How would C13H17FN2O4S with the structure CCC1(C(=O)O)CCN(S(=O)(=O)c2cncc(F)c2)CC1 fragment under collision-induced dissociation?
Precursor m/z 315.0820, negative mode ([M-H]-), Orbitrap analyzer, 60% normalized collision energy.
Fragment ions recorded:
large (> 30 %): 159.9876 [C5H3FNO2S-],96.0255 [C5H3FN-]. medium (5–30 %): 174.9985 [C5H4FN2O2S-],111.0364,110.0412,64.9700 [HO2S-],63.9622 [O2S-]. small (≤ 5 %): 112.0204,76.0192 [C5H2N-].
